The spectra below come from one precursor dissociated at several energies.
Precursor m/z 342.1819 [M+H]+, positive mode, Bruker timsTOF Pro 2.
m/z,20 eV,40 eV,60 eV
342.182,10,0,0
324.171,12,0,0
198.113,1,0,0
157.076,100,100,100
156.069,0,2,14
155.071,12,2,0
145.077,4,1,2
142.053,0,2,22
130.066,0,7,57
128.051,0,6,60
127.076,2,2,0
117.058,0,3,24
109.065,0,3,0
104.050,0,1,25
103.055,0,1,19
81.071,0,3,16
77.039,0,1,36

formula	C19H23N3O3
smiles	CN(Cc1cnn(-c2ccccc2)c1)C(=O)C1CCCC(C(=O)O)C1
name	3-{methyl[(1-phenyl-1H-pyrazol-4-yl)methyl]carbamoyl}cyclohexane-1-carboxylic acid
